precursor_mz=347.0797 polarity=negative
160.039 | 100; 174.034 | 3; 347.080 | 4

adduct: [M-H]-
candidate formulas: C13H15F3N4O2S (+0.6 ppm), C9H18ClFN4O7 (+6.2 ppm), C7H16Cl2F2N10 (-10.0 ppm); 107 CHNOPSFCl formulas within 10 ppm
formula: C13H15F3N4O2S
fragments: 160.039 C7H5F3N-
smiles: CCn1cc(S(=O)(=O)NCCc2ccc(C(F)(F)F)cn2)cn1
instrument: Bruker timsTOF Pro 2
collision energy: 20 eV
ccs: 178.9
